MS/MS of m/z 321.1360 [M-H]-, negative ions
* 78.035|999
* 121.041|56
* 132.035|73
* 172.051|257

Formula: C18H18N4O2
PRECURSOR_FORMULA: C18H17N4O2-
2D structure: CC(C)C(NC(=O)c1ccncc1)c1nc(-c2ccccc2)no1
MS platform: Bruker timsTOF Pro 2
Collision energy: 60 eV
Collision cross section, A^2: 185.1
